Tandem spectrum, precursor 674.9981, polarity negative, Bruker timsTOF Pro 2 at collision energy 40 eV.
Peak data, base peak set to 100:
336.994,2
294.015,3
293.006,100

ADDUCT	[2M-H]-
FORMULA	C13H10N2O5S2
